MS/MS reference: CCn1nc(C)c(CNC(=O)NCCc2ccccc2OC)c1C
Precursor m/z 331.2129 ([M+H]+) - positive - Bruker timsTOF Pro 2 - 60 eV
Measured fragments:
180.113 (9), 152.082 (4), 137.108 (27), 125.108 (11), 123.092 (3), 109.076 (100), 108.068 (3), 105.070 (2), 97.076 (12), 95.061 (2), 94.065 (2), 82.065 (3), 79.054 (3), 68.050 (10)
Collision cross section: 180.8
